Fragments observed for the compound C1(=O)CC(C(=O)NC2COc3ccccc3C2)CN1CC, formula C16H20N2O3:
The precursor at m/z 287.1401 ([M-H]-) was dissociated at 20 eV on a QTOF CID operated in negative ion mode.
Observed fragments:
287.1399 [81.4] (C16H19N2O3-); 230.0800 [4.5] (C13H12NO3-); 181.0987 [47.6] (C9H13N2O2-); 155.0825 [100.0] (C7H11N2O2-); 148.0757 [5.1] (C9H10NO-); 119.0510 [9.5] (C8H7O-); 98.0244 [11.6] (C4H4NO2-); 93.0348 [8.9] (C6H5O-)
CCS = 174.0
